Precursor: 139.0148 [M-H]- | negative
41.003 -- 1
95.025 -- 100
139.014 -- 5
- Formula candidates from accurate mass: C3H6F2N2S (+0.7 ppm), C5H4N2O3 (-0.8 ppm)
- Proposed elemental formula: C5H4N2O3
- Annotate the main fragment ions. 95.025 C4H3N2O-
- Structure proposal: O=C(O)c1cnc[nH]c1=O
- What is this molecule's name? 4-Hydroxypyrimidine-5-carboxylic acid
- MS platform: Orbitrap ID-X
- Collision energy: 30% (normalized)
